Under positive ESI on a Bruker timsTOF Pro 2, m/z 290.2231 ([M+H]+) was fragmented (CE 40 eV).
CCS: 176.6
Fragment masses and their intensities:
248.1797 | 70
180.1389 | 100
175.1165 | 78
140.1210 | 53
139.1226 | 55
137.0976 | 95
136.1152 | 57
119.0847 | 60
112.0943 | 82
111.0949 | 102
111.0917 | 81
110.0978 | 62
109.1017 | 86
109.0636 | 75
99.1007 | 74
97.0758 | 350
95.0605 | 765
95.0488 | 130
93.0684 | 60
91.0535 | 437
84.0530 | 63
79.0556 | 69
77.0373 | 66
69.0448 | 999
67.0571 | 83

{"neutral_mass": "289.2154", "candidate_formulas": "C17H27N3O (+1.4 ppm), C16H32ClNO (-4.9 ppm), C10H24FN9 (+6.8 ppm); 5 CHNOPSFCl formulas within 10 ppm", "formula": "C17H27N3O", "smiles": "CC(NC1C2CCOC2C12CCC2)c1cnn(C(C)C)c1"}
